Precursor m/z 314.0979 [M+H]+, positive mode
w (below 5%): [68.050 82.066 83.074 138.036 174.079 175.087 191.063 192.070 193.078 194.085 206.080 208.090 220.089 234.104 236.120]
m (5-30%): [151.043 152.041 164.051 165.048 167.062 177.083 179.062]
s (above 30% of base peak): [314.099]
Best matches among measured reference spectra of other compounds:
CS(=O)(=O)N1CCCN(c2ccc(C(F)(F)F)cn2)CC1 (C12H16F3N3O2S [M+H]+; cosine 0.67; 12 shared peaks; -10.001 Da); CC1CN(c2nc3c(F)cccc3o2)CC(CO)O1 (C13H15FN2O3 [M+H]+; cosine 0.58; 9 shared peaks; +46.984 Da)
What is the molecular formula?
C13H16FN3O3S
Assign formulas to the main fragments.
179.062 C9H8FN2O+, 167.062 C8H8FN2O+, 164.051 C9H7FNO+
Compute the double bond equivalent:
7
Deduced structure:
CS(=O)(=O)N1CCCN(c2nc3c(F)cccc3o2)CC1
MS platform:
Bruker timsTOF Pro 2
Energy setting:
stepped 20/40/60 eV
CCS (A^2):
161.5
